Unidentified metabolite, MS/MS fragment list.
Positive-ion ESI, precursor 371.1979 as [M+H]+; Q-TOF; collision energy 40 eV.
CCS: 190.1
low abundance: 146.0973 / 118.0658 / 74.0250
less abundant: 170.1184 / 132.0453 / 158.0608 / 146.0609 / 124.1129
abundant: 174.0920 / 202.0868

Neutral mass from [M+H]+: 371.1979 - 1.0073 = 370.1906 Da.
Tolerance 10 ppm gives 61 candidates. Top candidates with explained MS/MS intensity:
C14H26N8O2S +1.8 ppm, 99%
C21H26N2O4 +3.7 ppm, 99%
C16H24F2N6O2 -6.1 ppm, 99%
Tie-break: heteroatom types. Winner C21H26N2O4 (+3.7 ppm, RDBE 10); runner-up C14H26N8O2S needs more element kinds.
So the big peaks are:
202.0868 C12H12NO2+, loss of C9H15NO2
174.0920 C11H12NO+, loss of C10H15NO3
170.1184 C9H16NO2+, loss of C12H11NO2
158.0608 C10H8NO+, loss of C11H19NO3
146.0609 C9H8NO+, loss of C12H19NO3
132.0453 C8H6NO+, loss of C13H21NO3
124.1129 C8H14N+, loss of C13H13NO4
So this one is 1-[3-(2-oxo-1,2,3,4-tetrahydroquinolin-3-yl)propanoyl]-octahydro-1H-indole-2-carboxylic acid, C21H26N2O4, with SMILES O=C1Nc2ccccc2CC1CCC(=O)N1C(C(=O)O)CC2CCCCC21.
